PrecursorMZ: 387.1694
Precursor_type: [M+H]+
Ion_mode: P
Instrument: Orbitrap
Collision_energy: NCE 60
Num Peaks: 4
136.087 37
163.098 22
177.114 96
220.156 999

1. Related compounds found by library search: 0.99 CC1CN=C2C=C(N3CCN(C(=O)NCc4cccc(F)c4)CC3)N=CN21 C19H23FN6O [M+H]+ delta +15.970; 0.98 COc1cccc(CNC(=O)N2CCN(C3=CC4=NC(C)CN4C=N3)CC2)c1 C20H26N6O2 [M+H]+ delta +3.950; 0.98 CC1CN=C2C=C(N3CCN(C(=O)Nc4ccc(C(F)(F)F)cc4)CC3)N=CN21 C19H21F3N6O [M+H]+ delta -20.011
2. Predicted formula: C19H23ClN6O
3. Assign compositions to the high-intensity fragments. 220.156 C11H18N5+, 177.114 C9H13N4+, 136.087 C7H10N3+
4. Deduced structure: Cc1cc(Cl)ccc1NC(=O)N1CCN(C2=CC3=NC(C)CN3C=N2)CC1
5. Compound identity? N-(4-CHLORO-2-METHYLPHENYL)-4-{2-METHYL-2H,3H-IMIDAZO[1,2-C]PYRIMIDIN-7-YL}PIPERAZINE-1-CARBOXAMIDE
